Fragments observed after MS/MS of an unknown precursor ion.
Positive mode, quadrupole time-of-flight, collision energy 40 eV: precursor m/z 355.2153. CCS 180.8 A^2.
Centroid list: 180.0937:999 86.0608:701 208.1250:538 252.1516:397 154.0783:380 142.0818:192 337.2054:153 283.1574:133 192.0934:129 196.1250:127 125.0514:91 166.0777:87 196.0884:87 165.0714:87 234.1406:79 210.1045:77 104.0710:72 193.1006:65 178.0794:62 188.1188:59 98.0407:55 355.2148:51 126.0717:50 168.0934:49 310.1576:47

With [M+H]+ as the ion type, we get M = 355.2153 - 1.0073 = 354.2080.
37 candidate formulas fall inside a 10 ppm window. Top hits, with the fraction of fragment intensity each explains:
C18H31N2O3P +2.2 ppm, 92%
C17H27FN4O3 +3.7 ppm, 94%
C20H26N4O2 +6.9 ppm, 92%
C22H27FN2O -7.7 ppm, 87%
C12H30N6O4S +8.7 ppm, 87%
Under C17H27FN4O3, m/z 125.0514 reads as C6H6FN2+; under C20H26N4O2 it has no valid formula.
Record: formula C17H27FN4O3; mass accuracy +3.7 ppm; RDBE 6; chosen by fragment support.
Main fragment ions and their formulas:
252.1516 C13H19FN3O+, loss of C4H9NO2
208.1250 C11H15FN3+, loss of C6H13NO3
180.0937 C9H11FN3+, loss of C8H17NO3
154.0783 C7H9FN3+, loss of C10H19NO3
86.0608 C4H8NO+, loss of C13H20FN3O2
Annotated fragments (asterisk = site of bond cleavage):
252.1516 *CC1CN(c2ncnc(CC)c2F)CC(C)(C)O1
208.1250 *CN(CC(*)(C)C)c1ncnc(CC)c1F
86.0608 *CC(=O)N(C)C
The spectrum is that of 2-{[4-(6-ethyl-5-fluoropyrimidin-4-yl)-6,6-dimethylmorpholin-2-yl]methoxy}-N,N-dimethylacetamide, C17H27FN4O3, SMILES CN(C)C(=O)COCC1CN(c2ncnc(CC)c2F)CC(C)(C)O1.
